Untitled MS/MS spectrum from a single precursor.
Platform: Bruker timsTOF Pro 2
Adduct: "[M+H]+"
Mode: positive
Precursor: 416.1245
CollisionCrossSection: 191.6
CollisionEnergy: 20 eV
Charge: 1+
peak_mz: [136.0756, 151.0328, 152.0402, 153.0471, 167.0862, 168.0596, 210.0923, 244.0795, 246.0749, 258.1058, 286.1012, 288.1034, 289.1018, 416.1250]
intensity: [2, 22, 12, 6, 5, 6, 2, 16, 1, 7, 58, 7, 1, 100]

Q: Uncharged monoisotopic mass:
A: 415.1166
Q: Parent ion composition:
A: C21H20F2N3O2S+
Q: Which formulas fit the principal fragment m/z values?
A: 286.1012 C15H16N3OS+, 258.1058 C14H16N3S+, 152.0402 C7H8N2S+, 151.0328 C7H7N2S+
Q: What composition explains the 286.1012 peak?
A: C15H16N3OS+
Q: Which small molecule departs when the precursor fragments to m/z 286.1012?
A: C6H4F2O
Q: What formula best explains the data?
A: C21H19F2N3O2S
Q: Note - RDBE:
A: 13
Q: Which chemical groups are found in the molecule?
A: amide, aniline nitrogen, benzene ring, thiazole, aryl fluoride
Q: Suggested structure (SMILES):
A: Nc1nc2c(s1)CC(NC(=O)C(Oc1ccc(F)c(F)c1)c1ccccc1)CC2
